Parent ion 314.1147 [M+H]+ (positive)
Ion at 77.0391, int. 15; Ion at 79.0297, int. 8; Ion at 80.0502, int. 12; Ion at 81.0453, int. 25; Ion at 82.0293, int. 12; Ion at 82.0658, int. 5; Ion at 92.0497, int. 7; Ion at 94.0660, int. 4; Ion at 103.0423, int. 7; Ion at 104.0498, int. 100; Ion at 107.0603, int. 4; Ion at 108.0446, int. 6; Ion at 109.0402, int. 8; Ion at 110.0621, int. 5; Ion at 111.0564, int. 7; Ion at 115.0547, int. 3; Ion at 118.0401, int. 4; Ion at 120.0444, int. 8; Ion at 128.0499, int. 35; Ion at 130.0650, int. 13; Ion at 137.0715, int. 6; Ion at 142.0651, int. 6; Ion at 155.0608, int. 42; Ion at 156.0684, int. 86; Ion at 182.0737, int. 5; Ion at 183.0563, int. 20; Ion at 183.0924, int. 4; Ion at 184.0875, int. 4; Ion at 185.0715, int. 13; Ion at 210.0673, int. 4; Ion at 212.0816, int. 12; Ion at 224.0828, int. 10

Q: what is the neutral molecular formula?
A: C16H15N3O4
Q: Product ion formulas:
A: 156.0684 C10H8N2+; 155.0608 C10H7N2+; 81.0453 C4H5N2+
Q: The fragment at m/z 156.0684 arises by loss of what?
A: C6H8NO4
Q: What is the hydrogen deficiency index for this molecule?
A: 11
Q: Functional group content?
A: carboxylic acid, amide, benzene ring, pyrimidine
Q: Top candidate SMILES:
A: O=C(NC1CCOC1C(=O)O)c1cnc(-c2ccccc2)nc1
Q: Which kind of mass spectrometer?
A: Bruker timsTOF Pro 2
Q: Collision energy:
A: 60 eV
Q: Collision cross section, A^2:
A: 177.4
